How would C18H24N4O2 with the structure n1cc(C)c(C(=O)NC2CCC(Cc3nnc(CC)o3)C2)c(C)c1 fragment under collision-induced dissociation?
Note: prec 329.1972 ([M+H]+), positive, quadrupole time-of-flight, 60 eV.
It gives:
77.039 [0.96] <C6H5+>
78.034 [0.04] <C5H4N+>
79.055 [0.50] <C6H7+>
92.050 [0.03] <C6H6N+>
106.066 [1.00] <C7H8N+>
108.081 [0.15] <C7H10N+>
123.092 [0.02] <C7H11N2+>
124.076 [0.05] <C7H10NO+>
134.060 [0.22] <C8H8NO+>
151.087 [0.10] <C8H11N2O+>
